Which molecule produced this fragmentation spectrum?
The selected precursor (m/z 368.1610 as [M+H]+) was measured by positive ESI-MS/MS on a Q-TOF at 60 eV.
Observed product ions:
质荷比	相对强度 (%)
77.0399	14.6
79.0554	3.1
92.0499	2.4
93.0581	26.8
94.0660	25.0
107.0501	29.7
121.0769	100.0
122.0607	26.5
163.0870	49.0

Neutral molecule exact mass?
367.1532
Peak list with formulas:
163.0870 C9H11N2O+; 122.0607 C7H8NO+; 121.0769 C7H9N2+; 107.0501 C7H7O+; 94.0660 C6H8N+; 93.0581 C6H7N+; 79.0554 C6H7+; 77.0399 C6H5+
Write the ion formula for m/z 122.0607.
C7H8NO+
Which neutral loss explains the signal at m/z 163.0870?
C11H11NO3
Assigned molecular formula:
C20H21N3O4
Groups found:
amide, lactam, phenol, benzene ring
What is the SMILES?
CC(=O)Nc1ccc(N2CC(C(=O)NCc3cccc(O)c3)CC2=O)cc1
